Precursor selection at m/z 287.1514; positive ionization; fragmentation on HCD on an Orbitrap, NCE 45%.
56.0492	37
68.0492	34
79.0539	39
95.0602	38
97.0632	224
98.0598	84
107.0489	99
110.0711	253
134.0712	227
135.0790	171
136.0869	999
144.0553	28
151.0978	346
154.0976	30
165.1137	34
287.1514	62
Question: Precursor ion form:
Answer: [M+H]+
Question: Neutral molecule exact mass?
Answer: 286.1430
Question: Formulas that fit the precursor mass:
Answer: C12H19FN4O3 (0.0 ppm), C15H18N4O2 (+4.0 ppm), C11H23FO7 (+4.7 ppm); 11 CHNOPSFCl formulas within 5 ppm
Question: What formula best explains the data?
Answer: C15H18N4O2
Question: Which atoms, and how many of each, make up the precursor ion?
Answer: C15H19N4O2+
Question: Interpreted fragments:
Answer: 151.0978 C7H11N4+; 136.0869 C7H10N3+; 134.0712 C7H8N3+; 110.0711 C5H8N3+; 97.0632 C4H7N3+
Question: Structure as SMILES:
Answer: Cc1nc2n(n1)CC(NC(=O)COc1ccccc1)CC2
